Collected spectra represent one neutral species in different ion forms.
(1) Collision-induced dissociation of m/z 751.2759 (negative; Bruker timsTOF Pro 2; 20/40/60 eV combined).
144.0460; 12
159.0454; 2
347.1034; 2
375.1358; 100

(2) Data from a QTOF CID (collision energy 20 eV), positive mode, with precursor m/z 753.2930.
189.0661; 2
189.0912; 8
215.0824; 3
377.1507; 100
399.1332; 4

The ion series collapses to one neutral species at 376.1416 from 751.2759 as [2M-H]-; 376.1429 from 753.2930 as [2M+H]+.
Formula	C22H20N2O4
Fragments	from the [2M-H]- precursor, 375.1358 C22H19N2O4-; 144.0460 C9H6NO-
Smiles	CCOc1cccc2cc(C(C)NC(=O)c3c[nH]c(=O)c4ccccc34)oc12
